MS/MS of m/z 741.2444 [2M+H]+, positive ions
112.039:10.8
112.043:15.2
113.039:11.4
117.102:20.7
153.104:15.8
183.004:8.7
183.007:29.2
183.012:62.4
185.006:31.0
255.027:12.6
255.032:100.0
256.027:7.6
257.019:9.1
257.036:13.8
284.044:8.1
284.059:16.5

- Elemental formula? C16H22N2O6S
- Fragment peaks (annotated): 284.059 C12H14NO5S+; 256.027 C10H10NO5S+; 255.032 C11H11O5S+; 183.012 C8H7O3S+; 117.102 C5H13N2O+; 112.039 C5H6NO2+
- Compound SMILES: O=C(CCS(=O)(=O)c1ccc2c(c1)OCCO2)NCC(=O)NC(C)C
- MS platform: Bruker timsTOF Pro 2
- Collision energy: 60 eV
- Collision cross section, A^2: 275.8
